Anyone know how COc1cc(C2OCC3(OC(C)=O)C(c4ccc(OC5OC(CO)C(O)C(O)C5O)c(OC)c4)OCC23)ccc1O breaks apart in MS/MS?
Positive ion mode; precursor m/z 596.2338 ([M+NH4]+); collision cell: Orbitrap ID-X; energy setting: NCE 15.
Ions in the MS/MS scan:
153.055(3);180.087(4);187.076(8);203.071(3);205.086(9);233.081(100);293.103(6);311.129(2);321.113(2);327.123(5);339.123(13);357.134(48)
